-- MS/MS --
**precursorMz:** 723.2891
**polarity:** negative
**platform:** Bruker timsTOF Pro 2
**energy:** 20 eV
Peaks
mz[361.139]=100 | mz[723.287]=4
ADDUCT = [2M-H]-
NEUTRAL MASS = 362.1478
FORMULA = C18H22N2O6
PRECURSOR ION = C36H43N4O12-
FRAGMENTS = 361.139 C18H21N2O6-
